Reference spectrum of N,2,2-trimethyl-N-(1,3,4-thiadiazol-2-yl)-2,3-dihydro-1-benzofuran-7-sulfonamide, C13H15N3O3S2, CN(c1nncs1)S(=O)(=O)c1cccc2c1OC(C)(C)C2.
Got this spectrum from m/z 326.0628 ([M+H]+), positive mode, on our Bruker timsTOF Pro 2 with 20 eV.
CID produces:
326.0633,909 C13H16N3O3S2+
211.0428,1000 C10H11O3S+
193.0324,43 C10H9O2S+
163.0758,23
147.0809,85 C10H11O+
146.0732,27
119.0862,45 C9H11+
116.0281,70 C3H6N3S+
CCS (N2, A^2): 163.1
